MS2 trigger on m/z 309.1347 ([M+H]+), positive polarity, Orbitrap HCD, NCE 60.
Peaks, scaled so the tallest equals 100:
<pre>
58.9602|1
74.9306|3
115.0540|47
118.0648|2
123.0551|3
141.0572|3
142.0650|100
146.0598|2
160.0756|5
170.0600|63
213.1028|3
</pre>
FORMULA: C17H16N4O2
SMILES: O=C(NCCn1ncccc1=O)c1ccc(-n2cccc2)cc1
